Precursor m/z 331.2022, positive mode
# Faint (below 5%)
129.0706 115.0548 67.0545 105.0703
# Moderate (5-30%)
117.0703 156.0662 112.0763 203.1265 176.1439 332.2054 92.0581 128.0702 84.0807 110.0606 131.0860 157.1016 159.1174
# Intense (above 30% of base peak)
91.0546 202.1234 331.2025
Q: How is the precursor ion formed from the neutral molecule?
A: [M+H]+
Q: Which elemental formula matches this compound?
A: C19H26N2O3
Q: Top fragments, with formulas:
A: 202.1234 C13H16NO+, 156.0662 C7H10NO3+, 117.0703 C9H9+, 112.0763 C6H10NO+, 91.0546 C7H7+
Q: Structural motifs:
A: carboxylic acid, urea, benzene ring, piperidine
Q: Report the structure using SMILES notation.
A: O=C(O)C1CCN(C(=O)N2CCC(Cc3ccccc3)CC2)CC1
Q: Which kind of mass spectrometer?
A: Bruker timsTOF Pro 2
Q: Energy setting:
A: stepped 20/40/60 eV
Q: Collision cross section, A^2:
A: 183.1
